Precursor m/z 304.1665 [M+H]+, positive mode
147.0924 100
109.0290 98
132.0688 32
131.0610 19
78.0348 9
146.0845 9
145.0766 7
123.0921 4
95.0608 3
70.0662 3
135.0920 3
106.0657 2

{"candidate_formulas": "C16H21N3O3 (+3.1 ppm), C14H23F2N3S (+3.8 ppm), C13H25ClF3NO (+5.1 ppm), C13H25N3O3S (-8.0 ppm), C9H18FN9O2 (+8.2 ppm); 21 CHNOPSFCl formulas within 10 ppm", "formula": "C16H21N3O3", "fragments": "147.0924 C9H11N2+; 132.0688 C8H8N2+; 131.0610 C8H7N2+; 109.0290 C6H5O2+; 78.0348 C5H4N+", "diagnostic_ions": "70.0662 = pyrrolinium (proline/pyrrolidine immonium)", "smiles": "COC1CC(c2nc(C)c(C)[nH]2)N(C(=O)c2ccc(C)o2)C1", "name": "2-[(2S,4R)-4-methoxy-1-(5-methylfuran-2-carbonyl)pyrrolidin-2-yl]-4,5-dimethyl-1H-imidazole", "instrument": "Bruker timsTOF Pro 2", "collision_energy": "60 eV"}
